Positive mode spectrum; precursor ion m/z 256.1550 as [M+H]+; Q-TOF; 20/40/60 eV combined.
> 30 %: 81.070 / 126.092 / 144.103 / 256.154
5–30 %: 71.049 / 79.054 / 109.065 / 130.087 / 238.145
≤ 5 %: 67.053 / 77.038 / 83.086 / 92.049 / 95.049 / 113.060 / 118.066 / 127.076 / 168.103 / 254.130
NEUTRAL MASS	255.1471
NEUTRAL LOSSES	H2O (water) to 238.145
FORMULA	C13H21NO4
GROUPS	carboxylic acid, amide
SMILES	O=C(CC1CCCO1)NC1CCC(C(=O)O)CC1
NAME	4-{2-[(2R)-oxolan-2-yl]acetamido}cyclohexane-1-carboxylic acid
